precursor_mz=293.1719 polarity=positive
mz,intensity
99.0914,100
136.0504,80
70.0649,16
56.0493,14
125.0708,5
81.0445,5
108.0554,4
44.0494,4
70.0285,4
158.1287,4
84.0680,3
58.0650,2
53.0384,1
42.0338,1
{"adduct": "[M+H]+", "neutral_mass": "292.1648", "formula": "C13H20N6O2", "fragments": "136.0504 C6H6N3O+, 125.0708 C6H9N2O+, 99.0914 C5H11N2+, 70.0649 C4H8N+, 56.0493 C3H6N+", "smiles": "CNC(=O)CN1CCN(C(=O)Nc2ccnnc2C)CC1", "instrument": "Orbitrap ID-X", "collision_energy": "NCE 60"}
